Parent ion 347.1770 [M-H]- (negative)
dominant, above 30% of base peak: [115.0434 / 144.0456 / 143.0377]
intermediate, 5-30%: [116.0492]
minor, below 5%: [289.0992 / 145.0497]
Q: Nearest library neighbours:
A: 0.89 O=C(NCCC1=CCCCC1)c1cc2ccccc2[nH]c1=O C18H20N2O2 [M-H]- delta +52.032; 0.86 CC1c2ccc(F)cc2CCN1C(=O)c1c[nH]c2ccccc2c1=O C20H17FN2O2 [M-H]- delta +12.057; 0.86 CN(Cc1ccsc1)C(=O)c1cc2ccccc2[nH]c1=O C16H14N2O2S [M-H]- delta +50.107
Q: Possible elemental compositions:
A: C22H24N2O2 (+1.4 ppm), C17H24F4N2O (+5.2 ppm), C16H29ClN2O4 (+7.7 ppm), C14H25FN4O5 (+9.7 ppm); 41 CHNOPSFCl formulas within 10 ppm
Q: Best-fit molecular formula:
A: C22H24N2O2
Q: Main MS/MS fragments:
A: 289.0992 C18H13N2O2-, 144.0456 C9H6NO-, 143.0377 C9H5NO-, 115.0434 C8H5N-
Q: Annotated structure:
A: C(=O)(NC(c1ccc(CC)cc1)C(C)C)c1cc2ccccc2[nH]c1=O
Q: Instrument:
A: Bruker timsTOF Pro 2
Q: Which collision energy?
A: 60 eV
Q: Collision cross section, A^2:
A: 195.7
